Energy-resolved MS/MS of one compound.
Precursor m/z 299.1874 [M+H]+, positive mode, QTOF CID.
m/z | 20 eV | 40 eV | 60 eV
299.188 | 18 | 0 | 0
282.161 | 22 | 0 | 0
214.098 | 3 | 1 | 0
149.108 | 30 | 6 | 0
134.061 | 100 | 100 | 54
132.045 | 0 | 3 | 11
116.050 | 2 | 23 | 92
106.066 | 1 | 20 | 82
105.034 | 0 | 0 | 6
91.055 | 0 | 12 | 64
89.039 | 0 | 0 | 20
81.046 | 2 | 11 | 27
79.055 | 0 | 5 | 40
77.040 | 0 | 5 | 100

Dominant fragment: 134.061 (C8H8NO+) at low energy, 77.040 (C6H5+) at high energy.
{"formula": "C17H22N4O", "smiles": "CNc1ccccc1C(=O)NCc1ccn(C2CCCC2)n1"}
